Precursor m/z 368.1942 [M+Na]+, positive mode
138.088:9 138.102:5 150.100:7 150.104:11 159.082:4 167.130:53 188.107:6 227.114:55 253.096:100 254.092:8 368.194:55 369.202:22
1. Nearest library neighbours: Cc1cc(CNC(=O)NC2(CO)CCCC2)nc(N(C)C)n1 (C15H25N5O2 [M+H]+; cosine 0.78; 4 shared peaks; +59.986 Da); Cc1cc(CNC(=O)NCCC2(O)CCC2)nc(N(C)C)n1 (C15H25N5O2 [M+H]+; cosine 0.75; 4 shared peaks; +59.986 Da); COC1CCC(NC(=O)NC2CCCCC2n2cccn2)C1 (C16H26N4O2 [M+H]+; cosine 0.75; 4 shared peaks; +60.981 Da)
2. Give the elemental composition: C19H27N3O3
3. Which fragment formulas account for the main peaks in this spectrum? 254.092 C14H12N3O2+; 253.096 C13H14N2NaO2+; 227.114 C12H16N2NaO+; 188.107 C12H14NO+; 159.082 C11H11O+; 150.104 C8H12N3+
4. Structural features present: lactam, alcohol, urea, benzene ring
5. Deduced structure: C1CCCC(=O)N1c1ccc(CNC(=O)NC2CCCCC2O)cc1
6. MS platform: Bruker timsTOF Pro 2
7. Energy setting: 40 eV
8. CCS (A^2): 185.9
